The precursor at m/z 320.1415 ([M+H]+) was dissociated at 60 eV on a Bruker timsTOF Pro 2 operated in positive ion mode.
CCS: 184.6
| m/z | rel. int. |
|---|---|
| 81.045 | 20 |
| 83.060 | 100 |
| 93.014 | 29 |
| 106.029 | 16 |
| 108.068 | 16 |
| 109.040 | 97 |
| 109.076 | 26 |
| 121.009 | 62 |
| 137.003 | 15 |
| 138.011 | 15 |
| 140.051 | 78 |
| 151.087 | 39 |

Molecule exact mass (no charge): 319.1332. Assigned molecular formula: C16H18FN3O3. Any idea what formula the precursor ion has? C16H19FN3O3+. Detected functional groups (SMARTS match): ester, amide, methoxy, benzene ring, pyrazole, aryl fluoride. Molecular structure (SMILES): COC(=O)c1ccc(NC(=O)c2cc(C(C)C)nn2C)cc1F.
